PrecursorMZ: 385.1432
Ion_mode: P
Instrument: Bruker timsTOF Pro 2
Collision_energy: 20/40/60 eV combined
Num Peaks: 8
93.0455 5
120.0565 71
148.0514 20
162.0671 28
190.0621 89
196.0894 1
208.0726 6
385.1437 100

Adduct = [M+H]+
Candidate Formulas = C15H18F2N6O4 (+0.4 ppm), C12H23Cl2FN8O (+0.9 ppm), C20H21ClN4O2 (+1.6 ppm); 128 CHNOPSFCl formulas within 10 ppm
Formula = C20H21ClN4O2
Fragments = 162.0671 C8H8N3O+, 148.0514 C7H6N3O+, 120.0565 C6H6N3+
Smiles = Cc1oc(-c2cnn(C)c2)nc1C(=O)N1CCC(c2ccc(Cl)cc2)CC1
Name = 4-(4-chlorophenyl)-1-[5-methyl-2-(1-methyl-1H-pyrazol-4-yl)-1,3-oxazole-4-carbonyl]piperidine
